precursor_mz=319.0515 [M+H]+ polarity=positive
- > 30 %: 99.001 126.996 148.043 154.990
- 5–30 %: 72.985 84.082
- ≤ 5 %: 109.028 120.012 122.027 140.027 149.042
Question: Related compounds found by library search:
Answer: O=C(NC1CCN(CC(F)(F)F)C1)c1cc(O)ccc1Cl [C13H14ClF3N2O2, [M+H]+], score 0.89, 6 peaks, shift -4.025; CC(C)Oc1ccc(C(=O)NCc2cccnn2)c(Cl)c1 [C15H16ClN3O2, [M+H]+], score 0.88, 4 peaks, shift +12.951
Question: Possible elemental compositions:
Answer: C12H15ClN2O4S (+0.4 ppm), C10H8F6N2O3 (+1.0 ppm), C8H5F3N8O3 (+1.7 ppm), C10H14N4O4S2 (-4.5 ppm), C13H10N4O4S (+6.1 ppm); 86 CHNOPSFCl formulas within 10 ppm
Question: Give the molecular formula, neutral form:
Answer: C12H15ClN2O4S
Question: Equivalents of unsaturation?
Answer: 6
Question: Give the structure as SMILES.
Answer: O=C(NCCN1CCCS1(=O)=O)c1cc(Cl)ccc1O
Question: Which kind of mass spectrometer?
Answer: Bruker timsTOF Pro 2
Question: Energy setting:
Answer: 60 eV
Question: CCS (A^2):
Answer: 166.8
